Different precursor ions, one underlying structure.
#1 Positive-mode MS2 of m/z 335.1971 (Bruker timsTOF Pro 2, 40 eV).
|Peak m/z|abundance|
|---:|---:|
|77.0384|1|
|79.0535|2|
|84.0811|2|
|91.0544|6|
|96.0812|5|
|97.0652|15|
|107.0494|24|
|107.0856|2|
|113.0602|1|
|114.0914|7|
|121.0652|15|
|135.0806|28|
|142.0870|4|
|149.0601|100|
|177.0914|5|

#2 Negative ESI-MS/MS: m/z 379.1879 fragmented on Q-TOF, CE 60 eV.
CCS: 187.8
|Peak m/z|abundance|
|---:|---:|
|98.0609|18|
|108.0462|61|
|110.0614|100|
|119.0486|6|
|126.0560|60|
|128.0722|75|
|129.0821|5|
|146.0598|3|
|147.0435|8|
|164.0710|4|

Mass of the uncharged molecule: 334.1898 from 335.1971 as [M+H]+, 334.1897 from 379.1879 as [M+HCOO]-.
Q: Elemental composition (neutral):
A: C18H26N2O4
Q: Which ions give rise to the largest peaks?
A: from the [M+HCOO]- precursor, 128.0722 C6H10NO2-; 126.0560 C6H8NO2-; 110.0614 C6H8NO-; 108.0462 C6H6NO-; 98.0609 C5H8NO-
Q: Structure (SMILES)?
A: CCOc1ccccc1CCC(=O)NCC1(C(N)=O)CCOCC1
Q: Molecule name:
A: 4-{[3-(2-ethoxyphenyl)propanamido]methyl}oxane-4-carboxamide
